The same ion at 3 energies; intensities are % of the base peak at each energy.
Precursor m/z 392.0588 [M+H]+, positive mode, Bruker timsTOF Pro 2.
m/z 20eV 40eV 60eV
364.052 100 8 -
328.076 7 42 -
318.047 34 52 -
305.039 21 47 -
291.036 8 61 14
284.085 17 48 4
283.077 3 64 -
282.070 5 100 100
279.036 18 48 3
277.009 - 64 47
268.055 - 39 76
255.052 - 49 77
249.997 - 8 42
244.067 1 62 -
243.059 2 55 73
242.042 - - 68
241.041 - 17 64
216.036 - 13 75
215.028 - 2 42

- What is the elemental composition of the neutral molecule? C16H14ClN5O3S
- Predicted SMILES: O=C(O)Cn1cc(C=C(Cl)c2nc3sc4c(c3c(=O)[nH]2)CCCC4)nn1
